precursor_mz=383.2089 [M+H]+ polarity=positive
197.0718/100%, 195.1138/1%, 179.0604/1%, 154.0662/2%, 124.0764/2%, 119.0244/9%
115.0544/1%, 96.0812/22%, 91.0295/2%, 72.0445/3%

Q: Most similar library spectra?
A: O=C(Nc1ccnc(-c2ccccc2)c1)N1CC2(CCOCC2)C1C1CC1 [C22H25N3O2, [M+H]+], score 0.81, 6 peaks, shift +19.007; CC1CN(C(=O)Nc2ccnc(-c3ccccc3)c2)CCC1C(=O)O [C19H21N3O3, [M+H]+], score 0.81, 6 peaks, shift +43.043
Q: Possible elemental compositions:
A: C21H26N4O3 (+3.0 ppm), C15H28F2N4O5 (-3.0 ppm), C13H30N6O5S (+4.7 ppm), C18H32F2O4S (+7.0 ppm); 58 CHNOPSFCl formulas within 10 ppm
Q: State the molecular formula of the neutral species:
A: C21H26N4O3
Q: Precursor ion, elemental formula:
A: C21H27N4O3+
Q: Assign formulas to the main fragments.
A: 197.0718 C12H9N2O+; 119.0244 C6H3N2O+; 96.0812 C6H10N+
Q: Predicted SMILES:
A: CN(C)C(=O)CC1(O)CCCN(C(=O)Nc2ccnc(-c3ccccc3)c2)C1
Q: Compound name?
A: 3-[(dimethylcarbamoyl)methyl]-3-hydroxy-N-(2-phenylpyridin-4-yl)piperidine-1-carboxamide
Q: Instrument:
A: Bruker timsTOF Pro 2
Q: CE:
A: 60 eV
Q: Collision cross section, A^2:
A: 195.5
